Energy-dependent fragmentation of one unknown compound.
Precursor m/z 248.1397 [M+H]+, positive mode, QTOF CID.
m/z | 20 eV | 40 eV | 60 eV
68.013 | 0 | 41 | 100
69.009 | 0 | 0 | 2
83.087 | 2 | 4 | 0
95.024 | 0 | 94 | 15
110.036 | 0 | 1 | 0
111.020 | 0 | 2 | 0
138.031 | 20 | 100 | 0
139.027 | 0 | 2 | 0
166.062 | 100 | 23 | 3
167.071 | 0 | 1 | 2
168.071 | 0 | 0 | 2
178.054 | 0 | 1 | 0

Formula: C13H17N3O2
Smiles: CCn1cc(C#N)c(=O)n(CC2CCCC2)c1=O
